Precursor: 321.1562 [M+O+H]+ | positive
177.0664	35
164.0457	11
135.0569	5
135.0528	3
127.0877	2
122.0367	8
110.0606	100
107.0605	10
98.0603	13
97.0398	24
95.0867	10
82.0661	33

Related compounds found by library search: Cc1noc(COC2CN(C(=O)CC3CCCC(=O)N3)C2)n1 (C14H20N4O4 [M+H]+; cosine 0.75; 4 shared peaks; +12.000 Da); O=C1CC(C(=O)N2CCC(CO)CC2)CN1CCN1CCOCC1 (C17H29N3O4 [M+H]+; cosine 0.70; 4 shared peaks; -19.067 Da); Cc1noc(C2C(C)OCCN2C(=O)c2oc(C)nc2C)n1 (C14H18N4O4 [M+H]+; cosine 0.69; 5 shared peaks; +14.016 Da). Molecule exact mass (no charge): 304.1535. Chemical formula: C15H20N4O3. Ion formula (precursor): C15H21N4O4+. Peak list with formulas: 177.0664 C9H9N2O2+, 164.0457 C7H6N3O2+, 122.0367 C5H4N3O+, 110.0606 C6H8NO+, 107.0605 C6H7N2+, 98.0603 C5H8NO+, 97.0398 C4H5N2O+, 82.0661 C5H8N+. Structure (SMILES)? n1cc(CNC(=O)c2n[nH]c3c2CC(C)OC3C)oc1CC. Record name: rac-(5R,7S)-N-[(2-ethyl-1,3-oxazol-5-yl)methyl]-5,7-dimethyl-1H,4H,5H,7H-pyrano[3,4-c]pyrazole-3-carboxamide. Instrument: Bruker timsTOF Pro 2. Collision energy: 40 eV. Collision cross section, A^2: 180.4.
